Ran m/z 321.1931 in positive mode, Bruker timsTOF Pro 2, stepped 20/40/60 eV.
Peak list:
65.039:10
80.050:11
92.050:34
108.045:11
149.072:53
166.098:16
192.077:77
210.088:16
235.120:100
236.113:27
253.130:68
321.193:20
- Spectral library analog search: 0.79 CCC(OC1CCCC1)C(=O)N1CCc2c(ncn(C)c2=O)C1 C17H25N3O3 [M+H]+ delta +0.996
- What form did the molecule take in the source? [M+H]+
- Candidate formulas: C14H29N2O4P (-2.1 ppm), C16H24N4O3 (+3.1 ppm), C11H25ClN8O (+5.7 ppm), C11H22F2N8O (-8.2 ppm); 19 CHNOPSFCl formulas within 10 ppm
- Formula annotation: C16H24N4O3
- Give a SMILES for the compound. Cn1cnc2c(c1=O)CCN(C(=O)NCCOC1CCCC1)C2
